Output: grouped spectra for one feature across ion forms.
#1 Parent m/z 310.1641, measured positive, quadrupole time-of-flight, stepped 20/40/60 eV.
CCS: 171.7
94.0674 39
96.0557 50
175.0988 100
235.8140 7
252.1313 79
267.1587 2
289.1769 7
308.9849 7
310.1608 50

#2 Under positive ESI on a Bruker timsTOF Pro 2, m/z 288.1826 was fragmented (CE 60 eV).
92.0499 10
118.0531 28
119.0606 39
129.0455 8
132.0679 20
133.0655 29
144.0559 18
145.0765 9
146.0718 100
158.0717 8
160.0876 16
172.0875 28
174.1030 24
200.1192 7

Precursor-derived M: 287.1749 from 310.1641 as [M+Na]+; 287.1753 from 288.1826 as [M+H]+.
Formula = C15H21N5O
Fragments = from the [M+H]+ precursor, 174.1030 C10H12N3+; 172.0875 C10H10N3+; 146.0718 C8H8N3+; 119.0606 C7H7N2+; 118.0531 C7H6N2+
Smiles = c1(N2CCCN(C(C)C(N)=O)CC2)nc2ccccc2[nH]1
